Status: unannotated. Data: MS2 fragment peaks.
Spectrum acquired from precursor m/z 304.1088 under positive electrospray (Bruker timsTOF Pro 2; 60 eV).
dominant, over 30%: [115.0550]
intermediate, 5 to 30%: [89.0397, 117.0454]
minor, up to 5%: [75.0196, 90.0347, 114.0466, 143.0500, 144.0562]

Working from [M+H]+: M = 304.1088 - 1.0073 = 303.1015 Da.
Mass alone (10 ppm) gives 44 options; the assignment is C18H13N3O2, error +2.5 ppm, RDBE 14.
Annotated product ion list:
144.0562 C8H6N3+, loss of C10H8O2
115.0550 C9H7+, loss of C9H7N3O2
Structural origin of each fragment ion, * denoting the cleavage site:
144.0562 *c1cccc(-n2cccn2)n1
115.0550 *CC#Cc1ccccc1
Structure: O=C(OCC#Cc1ccccc1)c1cccc(-n2cccn2)n1 (C18H13N3O2).
